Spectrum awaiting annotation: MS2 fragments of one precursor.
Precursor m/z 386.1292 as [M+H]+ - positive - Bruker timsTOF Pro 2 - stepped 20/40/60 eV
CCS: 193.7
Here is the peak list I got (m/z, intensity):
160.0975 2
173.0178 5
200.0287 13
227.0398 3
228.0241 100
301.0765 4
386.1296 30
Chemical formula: C18H19N5O3S
Write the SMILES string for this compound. CC(C)NC(=O)OC1CN(C(=O)c2cnn3c(-c4cccs4)ccnc23)C1
